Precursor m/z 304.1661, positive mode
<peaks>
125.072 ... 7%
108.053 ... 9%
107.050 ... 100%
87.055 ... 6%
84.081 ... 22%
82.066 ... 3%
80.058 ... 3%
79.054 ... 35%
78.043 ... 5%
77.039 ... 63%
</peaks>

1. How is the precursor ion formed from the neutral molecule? [M+H]+
2. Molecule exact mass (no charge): 303.1583
3. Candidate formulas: C16H21N3O3 (+1.8 ppm), C14H18FN7 (-6.4 ppm), C13H25N3O3S (-9.4 ppm); 20 CHNOPSFCl formulas within 10 ppm
4. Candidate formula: C16H21N3O3
5. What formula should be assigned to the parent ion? C16H22N3O3+
6. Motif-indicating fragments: 84.081 = tetrahydropyridinium (piperidine type), 77.039 = phenyl
7. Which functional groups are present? amide, phenol, urea, benzene ring, piperidine
8. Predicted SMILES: O=C(Cc1ccccc1O)N1CCC(N2CCNC2=O)CC1
9. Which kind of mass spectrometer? Bruker timsTOF Pro 2
10. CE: 60 eV
11. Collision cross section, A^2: 166.9
